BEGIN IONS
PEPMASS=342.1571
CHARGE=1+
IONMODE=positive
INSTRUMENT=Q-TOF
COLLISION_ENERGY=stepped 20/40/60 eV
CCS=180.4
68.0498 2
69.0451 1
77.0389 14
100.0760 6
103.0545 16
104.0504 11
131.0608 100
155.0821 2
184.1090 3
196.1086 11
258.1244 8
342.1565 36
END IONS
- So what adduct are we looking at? [M+H]+
- Which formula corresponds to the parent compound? C17H19N5O3
- Suggested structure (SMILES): COC1CC(c2nc(C)no2)N(C(=O)Cn2ncc3ccccc32)C1
